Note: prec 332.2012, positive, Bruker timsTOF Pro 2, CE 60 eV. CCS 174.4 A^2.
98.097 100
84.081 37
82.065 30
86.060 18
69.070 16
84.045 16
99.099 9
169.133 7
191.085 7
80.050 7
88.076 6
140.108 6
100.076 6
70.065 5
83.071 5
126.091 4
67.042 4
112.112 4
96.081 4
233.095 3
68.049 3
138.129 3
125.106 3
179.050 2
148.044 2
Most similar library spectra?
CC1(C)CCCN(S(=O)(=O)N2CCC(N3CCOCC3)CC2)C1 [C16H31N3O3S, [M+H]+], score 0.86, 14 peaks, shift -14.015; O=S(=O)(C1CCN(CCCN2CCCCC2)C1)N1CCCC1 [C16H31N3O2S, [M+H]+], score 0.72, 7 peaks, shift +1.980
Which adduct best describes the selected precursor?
[M+H]+
Which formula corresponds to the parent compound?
C15H29N3O3S
Fragment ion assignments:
98.097 C6H12N+; 84.081 C5H10N+; 82.065 C5H8N+
Hallmark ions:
100.076 = methylene-morpholinium; 84.081 = tetrahydropyridinium (piperidine type)
What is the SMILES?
C1CN(C2CCN(S(=O)(=O)N3CCC(C)CC3)CC2)CCO1
